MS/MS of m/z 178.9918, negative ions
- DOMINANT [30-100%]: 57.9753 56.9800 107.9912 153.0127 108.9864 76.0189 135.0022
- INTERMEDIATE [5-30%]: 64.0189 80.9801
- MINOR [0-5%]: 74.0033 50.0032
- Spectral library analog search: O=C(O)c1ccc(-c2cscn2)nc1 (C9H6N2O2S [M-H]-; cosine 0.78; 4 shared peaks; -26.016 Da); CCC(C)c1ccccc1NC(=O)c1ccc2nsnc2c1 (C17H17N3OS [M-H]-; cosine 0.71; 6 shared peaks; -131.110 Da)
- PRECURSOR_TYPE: [M-H]-
- Formula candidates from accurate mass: C6H6ClFO3 (+0.7 ppm), C7H4N2O2S (-1.5 ppm), C5H6FO4P (+1.7 ppm), C7HF5 (-4.2 ppm); 5 CHNOPSFCl formulas within 5 ppm
- So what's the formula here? C7H4N2O2S
- Top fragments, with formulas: 135.0022 C6H3N2S-
- Elucidated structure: O=C(O)c1ccc2nsnc2c1
- Instrument: Orbitrap ID-X
- Collision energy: NCE 60
